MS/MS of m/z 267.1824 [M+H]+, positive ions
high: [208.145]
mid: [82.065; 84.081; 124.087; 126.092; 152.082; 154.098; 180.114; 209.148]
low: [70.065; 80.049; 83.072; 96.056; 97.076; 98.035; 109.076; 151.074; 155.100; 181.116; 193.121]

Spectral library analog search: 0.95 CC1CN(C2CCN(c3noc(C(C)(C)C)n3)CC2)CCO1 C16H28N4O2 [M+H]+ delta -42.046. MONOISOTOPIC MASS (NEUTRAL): 266.1743. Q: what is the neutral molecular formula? C13H22N4O2. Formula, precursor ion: C13H23N4O2+. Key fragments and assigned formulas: 208.145 C11H18N3O+; 180.114 C9H14N3O+; 154.098 C7H12N3O+; 152.082 C7H10N3O+; 126.092 C7H12NO+; 124.087 C6H10N3+; 84.081 C5H10N+; 82.065 C5H8N+. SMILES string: CC(=O)NC1CCCN(c2noc(C(C)(C)C)n2)C1. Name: N-[1-(5-tert-butyl-1,2,4-oxadiazol-3-yl)piperidin-3-yl]acetamide. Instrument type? Bruker timsTOF Pro 2. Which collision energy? 40 eV. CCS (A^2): 162.1.
